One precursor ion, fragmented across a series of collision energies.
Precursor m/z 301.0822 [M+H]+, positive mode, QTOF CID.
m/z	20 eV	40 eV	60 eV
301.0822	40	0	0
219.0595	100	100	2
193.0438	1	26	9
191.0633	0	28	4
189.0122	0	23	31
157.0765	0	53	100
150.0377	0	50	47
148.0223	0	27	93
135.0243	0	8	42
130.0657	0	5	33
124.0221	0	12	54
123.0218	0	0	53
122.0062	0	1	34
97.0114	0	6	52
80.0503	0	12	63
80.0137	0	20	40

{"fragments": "191.0633 C10H11N2S+, 189.0122 C9H5N2OS+", "formula": "C13H14F2N2O2S", "smiles": "O=c1ccc(-c2ccc(C)s2)nn1CCOCC(F)F"}
